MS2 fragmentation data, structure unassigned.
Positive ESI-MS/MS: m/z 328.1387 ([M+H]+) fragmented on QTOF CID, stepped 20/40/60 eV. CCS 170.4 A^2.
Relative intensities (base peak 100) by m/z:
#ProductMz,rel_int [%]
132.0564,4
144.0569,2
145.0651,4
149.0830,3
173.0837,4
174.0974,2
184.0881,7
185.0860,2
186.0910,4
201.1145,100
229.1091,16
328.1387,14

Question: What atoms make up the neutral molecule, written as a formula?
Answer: C14H16F3N5O
Question: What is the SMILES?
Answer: Cc1nnc(N2CCCC2C(=O)NCC(F)(F)F)c(C#N)c1C
